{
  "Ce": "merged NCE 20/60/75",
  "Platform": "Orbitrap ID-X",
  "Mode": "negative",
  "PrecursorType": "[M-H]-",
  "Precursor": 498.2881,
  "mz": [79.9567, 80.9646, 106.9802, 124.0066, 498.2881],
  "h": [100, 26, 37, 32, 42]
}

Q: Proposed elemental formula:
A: C26H45NO6S
Q: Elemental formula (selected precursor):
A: C26H44NO6S-
Q: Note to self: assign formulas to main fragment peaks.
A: 124.0066 C2H6NO3S-, 106.9802 C2H3O3S-, 79.9567 O3S-
Q: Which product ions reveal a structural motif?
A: 124.0066 = taurine, 79.9567 = SO3 radical anion
Q: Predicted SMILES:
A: CC(CCC(=O)NCCS(=O)(=O)O)C1CCC2C3CCC4CC(O)CCC4(C)C3CC(O)C12C
Q: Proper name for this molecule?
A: Taurodeoxycholic acid
Q: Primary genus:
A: Homo
